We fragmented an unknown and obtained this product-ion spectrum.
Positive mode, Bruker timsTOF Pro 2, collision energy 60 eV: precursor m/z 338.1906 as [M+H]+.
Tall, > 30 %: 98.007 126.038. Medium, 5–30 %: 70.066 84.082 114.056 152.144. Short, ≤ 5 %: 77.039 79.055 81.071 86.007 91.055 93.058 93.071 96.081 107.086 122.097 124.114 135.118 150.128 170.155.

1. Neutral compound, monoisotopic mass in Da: 337.1824
2. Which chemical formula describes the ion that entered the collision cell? C17H28N3O2S+
3. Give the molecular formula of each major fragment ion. 152.144 C10H18N+, 126.038 C6H8NS+, 98.007 C4H4NS+, 84.082 C5H10N+, 70.066 C4H8N+
4. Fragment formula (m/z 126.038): C6H8NS+
5. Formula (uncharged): C17H27N3O2S
6. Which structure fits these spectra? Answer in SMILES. C1CCC(O)C(C2CCCN2C(=O)NC(CC)c2nccs2)C1
